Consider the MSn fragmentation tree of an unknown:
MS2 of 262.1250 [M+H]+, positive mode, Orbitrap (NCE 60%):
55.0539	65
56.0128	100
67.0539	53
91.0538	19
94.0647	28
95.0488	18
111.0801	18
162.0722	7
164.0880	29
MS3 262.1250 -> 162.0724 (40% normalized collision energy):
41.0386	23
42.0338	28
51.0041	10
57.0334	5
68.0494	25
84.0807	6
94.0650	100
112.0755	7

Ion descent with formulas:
C12H18F2NO3+ -(C5H8O2)-> C7H10F2NO+
- Which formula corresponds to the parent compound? C12H17F2NO3
- Structure, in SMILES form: CC1(C)OCC2CC21C(=O)N1CC(OC(F)F)C1
